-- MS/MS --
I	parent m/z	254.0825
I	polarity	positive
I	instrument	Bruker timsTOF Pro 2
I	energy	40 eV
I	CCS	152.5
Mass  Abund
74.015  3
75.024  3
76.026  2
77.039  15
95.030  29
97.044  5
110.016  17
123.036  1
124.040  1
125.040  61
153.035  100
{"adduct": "[M+H]+", "neutral_mass": "253.0750", "formula": "C12H12FNO4", "rdbe": "7", "groups": "carboxylic acid; amide; methoxy; benzene ring; aryl fluoride", "smiles": "COc1cc(C(=O)NC2(C(=O)O)CC2)ccc1F"}
